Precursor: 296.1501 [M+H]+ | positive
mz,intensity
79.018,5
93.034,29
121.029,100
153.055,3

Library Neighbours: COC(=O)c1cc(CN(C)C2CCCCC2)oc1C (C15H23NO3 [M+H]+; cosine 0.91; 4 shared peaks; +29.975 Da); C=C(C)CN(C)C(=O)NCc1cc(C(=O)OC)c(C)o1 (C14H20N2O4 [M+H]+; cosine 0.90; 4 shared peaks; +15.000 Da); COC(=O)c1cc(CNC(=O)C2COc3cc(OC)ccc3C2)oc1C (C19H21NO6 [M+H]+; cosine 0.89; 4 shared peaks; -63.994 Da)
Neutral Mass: 295.1420
Candidate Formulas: C12H22FNO6 (-1.0 ppm), C8H19ClFN9 (-2.6 ppm), C15H21NO5 (+2.9 ppm), C14H22N3O2P (-7.3 ppm), C8H18FN7O4 (+8.1 ppm); 19 CHNOPSFCl formulas within 10 ppm
Formula: C15H21NO5
Fragments: 121.029 C7H5O2+; 93.034 C6H5O+; 79.018 C5H3O+
Smiles: COC(=O)c1cc(CN(C)C(=O)C2(CO)CCC2)oc1C
Instrument: Bruker timsTOF Pro 2
Collision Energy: 60 eV
Ccs: 171.4
